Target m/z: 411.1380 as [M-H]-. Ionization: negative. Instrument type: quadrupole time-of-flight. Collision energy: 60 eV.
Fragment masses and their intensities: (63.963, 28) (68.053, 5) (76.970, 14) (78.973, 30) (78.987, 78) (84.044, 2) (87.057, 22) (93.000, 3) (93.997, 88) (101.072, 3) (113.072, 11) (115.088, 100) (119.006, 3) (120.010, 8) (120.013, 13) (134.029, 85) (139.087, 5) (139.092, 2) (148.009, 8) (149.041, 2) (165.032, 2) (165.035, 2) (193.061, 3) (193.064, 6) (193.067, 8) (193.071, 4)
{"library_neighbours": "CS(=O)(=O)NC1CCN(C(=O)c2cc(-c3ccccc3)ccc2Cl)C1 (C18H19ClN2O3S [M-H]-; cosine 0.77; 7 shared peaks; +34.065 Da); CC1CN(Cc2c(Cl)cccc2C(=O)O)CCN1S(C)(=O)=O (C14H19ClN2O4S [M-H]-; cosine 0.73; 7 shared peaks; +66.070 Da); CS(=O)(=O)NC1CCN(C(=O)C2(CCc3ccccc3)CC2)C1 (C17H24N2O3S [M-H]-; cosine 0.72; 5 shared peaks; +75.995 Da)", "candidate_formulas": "C15H19ClF2N10 (+0.5 ppm), C14H28N4O6S2 (+0.6 ppm), C15H21FN8O3S (+2.8 ppm), C18H24N2O9 (-7.0 ppm), C22H24F4OS (-7.6 ppm); 173 CHNOPSFCl formulas within 10 ppm", "formula": "C14H28N4O6S2", "fragments": "134.029 C4H8NO2S-, 115.088 C5H11N2O-, 93.997 CH4NO2S-", "smiles": "CC(NS(C)(=O)=O)C(=O)NC1CC(N(C)C(=O)C(C)(C)NS(C)(=O)=O)C1", "name": "2-methanesulfonamido-N-[3-(2-methanesulfonamidopropanamido)cyclobutyl]-N,2-dimethylpropanamide"}
